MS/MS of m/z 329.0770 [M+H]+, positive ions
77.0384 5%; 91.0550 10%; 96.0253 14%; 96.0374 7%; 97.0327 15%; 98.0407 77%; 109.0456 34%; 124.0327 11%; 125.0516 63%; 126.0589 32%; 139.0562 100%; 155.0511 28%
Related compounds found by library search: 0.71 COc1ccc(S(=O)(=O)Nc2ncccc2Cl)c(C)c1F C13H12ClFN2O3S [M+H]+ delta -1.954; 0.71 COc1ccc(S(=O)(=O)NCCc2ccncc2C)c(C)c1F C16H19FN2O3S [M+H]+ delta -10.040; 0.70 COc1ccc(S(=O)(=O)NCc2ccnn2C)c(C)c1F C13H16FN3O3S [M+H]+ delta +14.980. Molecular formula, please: C14H14F2N2O3S. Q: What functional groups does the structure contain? methoxy, sulfonamide, benzene ring, pyridine, aryl fluoride. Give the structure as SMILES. COc1ccc(S(=O)(=O)N(C)c2ncccc2F)c(C)c1F. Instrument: Bruker timsTOF Pro 2. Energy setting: 40 eV. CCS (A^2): 165.6.
